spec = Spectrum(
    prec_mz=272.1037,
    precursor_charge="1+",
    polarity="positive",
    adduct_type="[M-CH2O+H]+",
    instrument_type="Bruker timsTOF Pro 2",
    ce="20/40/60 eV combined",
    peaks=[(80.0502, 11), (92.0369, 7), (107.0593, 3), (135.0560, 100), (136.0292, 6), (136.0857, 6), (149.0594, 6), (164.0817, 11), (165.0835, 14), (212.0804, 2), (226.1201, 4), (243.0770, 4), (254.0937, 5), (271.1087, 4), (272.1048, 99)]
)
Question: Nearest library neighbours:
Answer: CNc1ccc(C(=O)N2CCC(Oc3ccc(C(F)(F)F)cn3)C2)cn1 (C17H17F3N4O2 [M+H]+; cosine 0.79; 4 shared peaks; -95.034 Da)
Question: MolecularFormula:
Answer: C15H15N3O4
Question: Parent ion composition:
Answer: C14H14N3O3+
Question: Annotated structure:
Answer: CNc1ccc(C(=O)N2CCc3occc3C2C(=O)O)cn1
